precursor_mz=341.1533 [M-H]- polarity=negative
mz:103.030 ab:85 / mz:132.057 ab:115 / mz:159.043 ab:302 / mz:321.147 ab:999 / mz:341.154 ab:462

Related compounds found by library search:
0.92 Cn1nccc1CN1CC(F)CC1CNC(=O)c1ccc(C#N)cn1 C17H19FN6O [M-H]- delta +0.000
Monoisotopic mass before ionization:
342.1604
Give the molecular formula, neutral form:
C17H19FN6O
What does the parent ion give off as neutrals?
FH (hydrogen fluoride) to 321.147
What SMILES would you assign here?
Cn1ccnc1CN1CC(F)CC1CNC(=O)c1ccc(C#N)cn1
Instrument:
Bruker timsTOF Pro 2
Collision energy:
20 eV
CCS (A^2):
182.1
